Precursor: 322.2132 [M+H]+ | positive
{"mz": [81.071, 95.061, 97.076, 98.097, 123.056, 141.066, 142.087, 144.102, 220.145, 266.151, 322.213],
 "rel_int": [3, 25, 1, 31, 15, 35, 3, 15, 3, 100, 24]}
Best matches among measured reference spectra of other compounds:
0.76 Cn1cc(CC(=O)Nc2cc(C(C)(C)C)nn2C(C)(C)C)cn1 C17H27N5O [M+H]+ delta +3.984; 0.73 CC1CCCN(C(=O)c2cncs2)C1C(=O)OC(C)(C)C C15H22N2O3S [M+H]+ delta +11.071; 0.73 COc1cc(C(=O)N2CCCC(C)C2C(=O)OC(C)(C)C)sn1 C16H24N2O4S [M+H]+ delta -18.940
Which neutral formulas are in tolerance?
C17H27N3O3 (+2.1 ppm), C16H32ClNO3 (-3.6 ppm), C11H28N7O2P (+5.3 ppm); 15 CHNOPSFCl formulas within 10 ppm
Composition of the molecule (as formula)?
C17H27N3O3
Suggested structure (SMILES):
CC1CCCC(C(=O)OC(C)(C)C)N1C(=O)Cc1ccnn1C
So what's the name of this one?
rac-tert-butyl (2R,6R)-6-methyl-1-[2-(1-methyl-1H-pyrazol-5-yl)acetyl]piperidine-2-carboxylate
Which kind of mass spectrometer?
Bruker timsTOF Pro 2
Collision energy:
20/40/60 eV combined
Collision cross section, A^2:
181.1
